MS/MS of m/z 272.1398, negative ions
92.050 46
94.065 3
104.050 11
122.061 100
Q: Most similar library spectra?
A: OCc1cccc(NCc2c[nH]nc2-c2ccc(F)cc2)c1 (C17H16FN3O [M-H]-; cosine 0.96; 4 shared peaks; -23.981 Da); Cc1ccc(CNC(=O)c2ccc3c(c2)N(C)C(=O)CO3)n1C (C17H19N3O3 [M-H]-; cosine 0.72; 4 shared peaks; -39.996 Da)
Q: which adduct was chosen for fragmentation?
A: [M-H]-
Q: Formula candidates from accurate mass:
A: C15H19N3O2 (-2.4 ppm), C8H16FN9O (+3.3 ppm), C13H18F3N3 (+6.6 ppm), C11H15N9 (+7.4 ppm), C14H24ClNO2 (-9.1 ppm); 14 CHNOPSFCl formulas within 10 ppm
Q: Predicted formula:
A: C15H19N3O2
Q: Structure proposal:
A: CN(C)C(=O)c1ccc(CNc2cccc(CO)c2)[nH]1
Q: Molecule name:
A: 5-({[3-(hydroxymethyl)phenyl]amino}methyl)-N,N-dimethyl-1H-pyrrole-2-carboxamide
Q: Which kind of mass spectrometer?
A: Bruker timsTOF Pro 2
Q: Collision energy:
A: 40 eV
Q: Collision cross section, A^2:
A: 185.3
